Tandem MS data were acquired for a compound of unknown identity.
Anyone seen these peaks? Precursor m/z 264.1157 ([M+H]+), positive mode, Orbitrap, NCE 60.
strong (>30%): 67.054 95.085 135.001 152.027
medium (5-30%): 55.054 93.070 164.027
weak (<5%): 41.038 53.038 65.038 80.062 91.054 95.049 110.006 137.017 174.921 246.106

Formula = C13H17N3OS
Smiles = OC1(CNc2ncnc3sccc23)CCCCC1
